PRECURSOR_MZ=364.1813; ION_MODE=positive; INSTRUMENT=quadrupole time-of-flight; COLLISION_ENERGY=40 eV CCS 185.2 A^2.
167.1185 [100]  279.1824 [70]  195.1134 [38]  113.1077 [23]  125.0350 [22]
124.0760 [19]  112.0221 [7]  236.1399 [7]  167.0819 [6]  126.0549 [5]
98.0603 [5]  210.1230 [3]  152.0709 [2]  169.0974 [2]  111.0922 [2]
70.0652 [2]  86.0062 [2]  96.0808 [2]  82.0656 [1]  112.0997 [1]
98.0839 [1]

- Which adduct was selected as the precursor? [M+H]+
- State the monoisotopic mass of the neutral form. 363.1729
- Molecular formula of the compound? C17H25N5O2S
- List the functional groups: amide, tertiary amine, piperazine, thiazole
- SMILES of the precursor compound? CC(C)c1noc(CCC(=O)N2CCN(C(C)c3nccs3)CC2)n1
- Name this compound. 3-[3-(propan-2-yl)-1,2,4-oxadiazol-5-yl]-1-{4-[1-(1,3-thiazol-2-yl)ethyl]piperazin-1-yl}propan-1-one
